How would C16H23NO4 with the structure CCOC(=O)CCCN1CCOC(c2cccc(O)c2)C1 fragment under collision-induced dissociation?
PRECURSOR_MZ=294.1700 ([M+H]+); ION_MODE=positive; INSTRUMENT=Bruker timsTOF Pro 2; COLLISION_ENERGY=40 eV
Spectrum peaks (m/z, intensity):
30-100%: 87.0448
5-30%: 148.0774, 180.1021, 115.0745
